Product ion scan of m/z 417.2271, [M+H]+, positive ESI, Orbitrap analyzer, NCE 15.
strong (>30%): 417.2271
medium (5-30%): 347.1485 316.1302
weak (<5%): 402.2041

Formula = C24H32O6
Precursor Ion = C24H33O6+
Class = Tannins / Hydrolyzable tannins
Groups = methoxy, benzene ring
Smiles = COc1cc2c(c(OC)c1OC)-c1c(cc(OC)c(OC)c1OC)CC(C)C(C)C2
Name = schisandrin A
Main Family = Schisandraceae
